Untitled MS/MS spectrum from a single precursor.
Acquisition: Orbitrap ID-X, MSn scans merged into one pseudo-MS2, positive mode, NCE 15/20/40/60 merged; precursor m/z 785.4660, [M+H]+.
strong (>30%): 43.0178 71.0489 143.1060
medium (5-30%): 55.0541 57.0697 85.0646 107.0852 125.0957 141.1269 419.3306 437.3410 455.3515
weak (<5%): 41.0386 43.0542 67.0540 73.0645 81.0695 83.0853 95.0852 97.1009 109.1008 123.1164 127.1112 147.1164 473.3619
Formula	C41H68O14
Smiles	CC(C)(O)C1CCC(C)(C2C(O)CC3(C)C4CC(OC5OC(CO)C(O)C(O)C5O)C5C(C)(C)C(OC6OCC(O)C(O)C6O)CCC56CC46CCC23C)O1
Name	Astragaloside IV
